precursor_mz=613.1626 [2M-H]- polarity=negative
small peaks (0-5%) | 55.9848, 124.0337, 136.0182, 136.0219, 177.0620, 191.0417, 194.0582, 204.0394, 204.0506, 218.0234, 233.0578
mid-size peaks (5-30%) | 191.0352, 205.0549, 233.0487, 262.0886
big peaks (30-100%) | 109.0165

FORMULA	C15H14FNO5
PRECURSOR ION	C30H27F2N2O10-
FRAGMENTS	262.0886 C14H13FNO3-; 109.0165 C5H3NO2-
NAME	5-{[(4-ethoxy-3-fluorophenyl)methyl]carbamoyl}furan-2-carboxylic acid
SMILES	CCOc1ccc(CNC(=O)c2ccc(C(=O)O)o2)cc1F
INSTRUMENT	Bruker timsTOF Pro 2
COLLISION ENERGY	60 eV
CCS	263.8
